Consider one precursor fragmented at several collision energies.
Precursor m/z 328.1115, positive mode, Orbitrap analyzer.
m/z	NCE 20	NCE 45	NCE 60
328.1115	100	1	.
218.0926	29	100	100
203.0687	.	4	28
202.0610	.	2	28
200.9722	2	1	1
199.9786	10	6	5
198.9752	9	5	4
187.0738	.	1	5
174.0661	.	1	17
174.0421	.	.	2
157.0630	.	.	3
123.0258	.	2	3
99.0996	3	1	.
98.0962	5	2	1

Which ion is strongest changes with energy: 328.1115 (C17H18N3O2S+) at the low end, 218.0926 (C11H12N3O2+) at the high end.
1. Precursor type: [M+H]+
2. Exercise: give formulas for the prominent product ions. 218.0926 C11H12N3O2+; 203.0687 C10H9N3O2+; 202.0610 C10H8N3O2+; 174.0661 C9H8N3O+
3. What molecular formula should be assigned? C17H17N3O2S
4. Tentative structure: COc1cc2ncnc(N3CCc4sccc4C3)c2cc1OC
